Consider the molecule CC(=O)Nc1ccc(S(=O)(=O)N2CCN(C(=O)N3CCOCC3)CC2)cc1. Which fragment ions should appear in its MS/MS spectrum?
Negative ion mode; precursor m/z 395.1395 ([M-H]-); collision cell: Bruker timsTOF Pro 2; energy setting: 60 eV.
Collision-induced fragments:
91.043 9
118.030 32
133.054 100
134.025 17
149.049 11
